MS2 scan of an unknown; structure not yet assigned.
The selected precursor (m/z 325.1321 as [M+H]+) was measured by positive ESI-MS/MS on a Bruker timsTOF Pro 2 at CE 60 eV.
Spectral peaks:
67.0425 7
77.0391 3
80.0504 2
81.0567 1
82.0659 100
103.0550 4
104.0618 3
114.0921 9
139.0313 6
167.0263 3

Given [M+H]+, one obtains M = 325.1321 - 1.0073 = 324.1248 Da.
Formula: C16H21ClN2O3, +2.3 ppm, RDBE 7 (one of 49 candidates at 10 ppm).
How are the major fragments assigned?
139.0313 C8H8Cl+, loss of C8H14N2O3
114.0921 C6H12NO+, loss of C10H10ClNO2
103.0550 C8H7+, loss of C8H15ClN2O3
82.0659 C5H8N+, loss of C11H14ClNO3
67.0425 C4H5N+, loss of C12H17ClNO3
Bond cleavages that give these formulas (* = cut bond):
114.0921 *C1CC(OC)CN1C
82.0659 *C1CC(*)N(C)C1
Result: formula C16H21ClN2O3, SMILES c1c(Cl)cc(CNC(=O)C2CC(OC)CN2C)c2c1CCO2
